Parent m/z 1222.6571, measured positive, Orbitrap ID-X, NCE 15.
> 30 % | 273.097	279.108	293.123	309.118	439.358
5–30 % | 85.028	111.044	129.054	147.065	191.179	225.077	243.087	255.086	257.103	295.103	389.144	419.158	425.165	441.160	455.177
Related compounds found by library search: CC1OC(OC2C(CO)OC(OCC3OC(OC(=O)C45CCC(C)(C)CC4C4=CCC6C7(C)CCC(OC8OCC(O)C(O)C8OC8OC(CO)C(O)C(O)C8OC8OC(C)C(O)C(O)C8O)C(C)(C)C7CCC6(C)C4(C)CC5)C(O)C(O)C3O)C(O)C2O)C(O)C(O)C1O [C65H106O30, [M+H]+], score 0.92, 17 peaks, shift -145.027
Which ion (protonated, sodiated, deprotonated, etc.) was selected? [M+NH4]+
Determine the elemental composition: C59H96O25
Structural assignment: CC1OC(OC2C(CO)OC(OC(=O)C34CCC(C)(C)CC3C3=CCC5C6(C)CCC(OC7OCC(O)C(O)C7OC7OC(CO)C(O)C(O)C7OC7OC(C)C(O)C(O)C7O)C(C)(C)C6CCC5(C)C3(C)CC4)C(O)C2O)C(O)C(O)C1O
